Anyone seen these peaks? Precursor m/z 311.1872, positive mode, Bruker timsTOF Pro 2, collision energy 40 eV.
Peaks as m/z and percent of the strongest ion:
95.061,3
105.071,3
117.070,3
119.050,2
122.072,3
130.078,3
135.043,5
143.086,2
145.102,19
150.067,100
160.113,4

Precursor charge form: [M+H]+
Exact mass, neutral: 310.1794
Possible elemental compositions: C18H22N4O (+1.8 ppm), C8H20F2N10O (+3.1 ppm), C11H19FN10 (+6.8 ppm), C16H32Cl2O (-10.0 ppm); 24 CHNOPSFCl formulas within 10 ppm
Provide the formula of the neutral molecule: C18H22N4O
Annotation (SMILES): CCc1ncc(NC(=O)N2CCCC2c2cccc(C)c2)cn1
